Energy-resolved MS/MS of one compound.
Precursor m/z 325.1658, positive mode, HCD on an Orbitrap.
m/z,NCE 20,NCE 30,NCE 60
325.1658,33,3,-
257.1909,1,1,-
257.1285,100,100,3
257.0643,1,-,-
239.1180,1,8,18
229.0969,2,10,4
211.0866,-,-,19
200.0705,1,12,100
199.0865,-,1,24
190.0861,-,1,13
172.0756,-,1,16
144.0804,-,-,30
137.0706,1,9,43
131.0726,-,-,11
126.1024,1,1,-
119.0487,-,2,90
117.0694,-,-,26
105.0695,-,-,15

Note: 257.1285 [C15H17N2O2+] is the top peak at low CE, replaced by 200.0705 [C12H10NO2+] once the energy is high.
Adduct: [M+H]+
Formula: C18H20N4O2
Smiles: Cc1ccc(-c2cc(CC(=O)NCCCn3ccnc3)no2)cc1
